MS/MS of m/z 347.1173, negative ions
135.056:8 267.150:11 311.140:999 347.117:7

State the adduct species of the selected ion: [M+Cl]-. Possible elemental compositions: C18H20N2O3 (+1.6 ppm), C15H27ClF2S (-3.5 ppm), C8H21FN8O2S (-4.2 ppm), C17H25ClO3 (-4.2 ppm), C13H21ClN6O (+4.4 ppm); 19 CHNOPSFCl formulas within 5 ppm. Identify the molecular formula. C18H20N2O3. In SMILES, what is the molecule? Cc1ncc(C(=O)O)cc1C(=O)NCc1ccc(C(C)C)cc1. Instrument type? Orbitrap ID-X. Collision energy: NCE 15.
